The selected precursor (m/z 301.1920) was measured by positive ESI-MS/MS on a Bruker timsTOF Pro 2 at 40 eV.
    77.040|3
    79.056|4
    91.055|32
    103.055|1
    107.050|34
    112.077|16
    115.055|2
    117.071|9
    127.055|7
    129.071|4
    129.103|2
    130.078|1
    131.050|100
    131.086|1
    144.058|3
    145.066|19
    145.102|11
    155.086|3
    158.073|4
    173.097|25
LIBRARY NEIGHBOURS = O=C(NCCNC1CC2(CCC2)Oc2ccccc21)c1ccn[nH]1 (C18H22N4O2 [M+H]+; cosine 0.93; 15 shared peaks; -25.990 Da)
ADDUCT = [M+H]+
FORMULA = C18H24N2O2
DIAGNOSTIC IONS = 91.055 = benzyl/tropylium
SMILES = O=C(NCCNC1CC2(CCC2)Oc2ccccc21)C1CC1
